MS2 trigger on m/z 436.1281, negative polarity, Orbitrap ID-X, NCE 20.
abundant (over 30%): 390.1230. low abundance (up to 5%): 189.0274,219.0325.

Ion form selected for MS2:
[M+HCOO]-
How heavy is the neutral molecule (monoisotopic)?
391.1299
Give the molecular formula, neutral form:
C19H22ClN3O4
Functional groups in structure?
alcohol, methoxy, urea, benzene ring, pyridine, piperidine, aryl chloride
Annotation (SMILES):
COCC1(O)CCN(C(=O)Nc2ccnc(Oc3ccccc3Cl)c2)CC1
